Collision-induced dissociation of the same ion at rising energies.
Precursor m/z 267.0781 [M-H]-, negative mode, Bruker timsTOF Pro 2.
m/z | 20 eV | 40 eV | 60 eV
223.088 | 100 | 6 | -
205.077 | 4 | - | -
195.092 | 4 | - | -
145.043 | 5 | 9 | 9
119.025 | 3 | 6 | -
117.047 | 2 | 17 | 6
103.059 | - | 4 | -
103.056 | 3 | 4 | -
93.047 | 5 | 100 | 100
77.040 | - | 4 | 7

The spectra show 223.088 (C14H11N2O-) as the strongest signal at low energy, with 93.047 (C5H5N2-) taking its place at high energy.
{"fragments": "223.088 C14H11N2O-; 117.047 C7H5N2-; 93.047 C5H5N2-", "formula": "C15H12N2O3", "smiles": "O=C1OC(C(=O)Nc2cccnc2)Cc2ccccc21"}
